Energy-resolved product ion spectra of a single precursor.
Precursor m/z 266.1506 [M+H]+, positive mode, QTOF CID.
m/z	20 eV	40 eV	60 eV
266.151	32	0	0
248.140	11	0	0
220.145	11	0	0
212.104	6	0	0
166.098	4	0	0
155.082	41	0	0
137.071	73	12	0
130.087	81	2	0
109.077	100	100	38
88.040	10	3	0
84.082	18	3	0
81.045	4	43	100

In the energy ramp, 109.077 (C6H9N2+) starts as the base peak and 81.045 (C4H5N2+) ends as it.
1. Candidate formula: C13H19N3O3
2. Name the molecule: 2-[N-cyclobutyl-2-(1-ethyl-1H-pyrazol-3-yl)acetamido]acetic acid
3. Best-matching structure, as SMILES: CCn1ccc(CC(=O)N(CC(=O)O)C2CCC2)n1
